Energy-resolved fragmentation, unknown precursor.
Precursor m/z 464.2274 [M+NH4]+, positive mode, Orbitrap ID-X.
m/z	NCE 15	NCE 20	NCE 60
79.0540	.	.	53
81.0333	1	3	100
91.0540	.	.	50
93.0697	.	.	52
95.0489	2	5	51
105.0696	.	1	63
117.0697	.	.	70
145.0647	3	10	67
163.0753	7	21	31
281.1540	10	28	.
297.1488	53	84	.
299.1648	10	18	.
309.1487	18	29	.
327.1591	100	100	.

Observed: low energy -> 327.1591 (C20H23O4+) base peak; high energy -> 81.0333 (C5H5O+) base peak.
FORMULA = C24H30O8
CLASS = Carboxylic acids and derivatives / Dicarboxylic acids and derivatives
NP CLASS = Terpenoids > Diterpenoids
SMILES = CC(=O)OCC12C(=O)CC(C)C3(CC(c4ccoc4)OC3OC(C)=O)C1CCCC21CO1
NAME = Gnaphalidin
REPORTED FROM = Teucrium gnaphalodes
